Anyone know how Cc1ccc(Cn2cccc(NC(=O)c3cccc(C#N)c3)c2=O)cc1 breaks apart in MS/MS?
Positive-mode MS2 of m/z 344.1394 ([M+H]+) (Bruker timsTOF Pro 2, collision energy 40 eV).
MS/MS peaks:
s [above 30% of base peak]: 105.0702 | m [5-30%]: 77.0386,79.0543 | w [below 5%]: 103.0547
CCS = 191.2
